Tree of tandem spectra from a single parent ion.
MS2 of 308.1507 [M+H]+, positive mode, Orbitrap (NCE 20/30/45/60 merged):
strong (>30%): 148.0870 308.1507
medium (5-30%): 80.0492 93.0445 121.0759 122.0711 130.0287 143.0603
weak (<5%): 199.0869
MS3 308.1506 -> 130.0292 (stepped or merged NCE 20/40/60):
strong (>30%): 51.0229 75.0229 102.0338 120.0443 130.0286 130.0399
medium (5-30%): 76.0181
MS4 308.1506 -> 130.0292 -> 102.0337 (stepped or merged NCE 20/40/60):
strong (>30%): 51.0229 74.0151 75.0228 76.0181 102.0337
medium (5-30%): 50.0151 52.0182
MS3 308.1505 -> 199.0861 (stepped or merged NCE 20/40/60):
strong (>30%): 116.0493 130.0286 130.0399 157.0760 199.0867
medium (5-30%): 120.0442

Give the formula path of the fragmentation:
C17H18N5O+ -(C9H14N4)-> C8H4NO+ -(CO)-> C7H4N+
C17H18N5O+ -(C5H7N3)-> C12H11N2O+
Formula	C17H17N5O
Smiles	Cc1ccc(N2CC(N(C)C(=O)c3ccc(C#N)cc3)C2)nn1
